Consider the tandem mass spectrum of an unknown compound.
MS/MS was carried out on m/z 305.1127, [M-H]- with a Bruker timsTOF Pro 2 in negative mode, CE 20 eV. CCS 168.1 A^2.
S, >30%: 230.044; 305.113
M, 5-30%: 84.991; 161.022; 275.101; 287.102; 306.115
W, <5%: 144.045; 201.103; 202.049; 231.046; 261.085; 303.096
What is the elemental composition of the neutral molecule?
C13H17F3N2O3
Structural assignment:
CC(NC(=O)N(C)CCO)c1ccc(OC(F)(F)F)cc1
Proper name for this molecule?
3-(2-hydroxyethyl)-3-methyl-1-[(1S)-1-[4-(trifluoromethoxy)phenyl]ethyl]urea
